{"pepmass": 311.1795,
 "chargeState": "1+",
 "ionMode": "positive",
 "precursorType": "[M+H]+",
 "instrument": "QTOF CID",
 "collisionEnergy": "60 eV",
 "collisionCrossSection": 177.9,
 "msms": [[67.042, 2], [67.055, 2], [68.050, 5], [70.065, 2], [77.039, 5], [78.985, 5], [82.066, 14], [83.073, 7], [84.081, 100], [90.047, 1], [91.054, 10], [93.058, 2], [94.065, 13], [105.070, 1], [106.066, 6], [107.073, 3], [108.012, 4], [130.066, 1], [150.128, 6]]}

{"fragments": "94.065 C6H8N+, 91.054 C7H7+, 84.081 C5H10N+, 83.073 C5H9N+, 82.066 C5H8N+", "formula": "C16H26N2O2S", "rdbe": "5", "smiles": "CCCCc1ccc(NC2CCN(S(C)(=O)=O)CC2)cc1"}
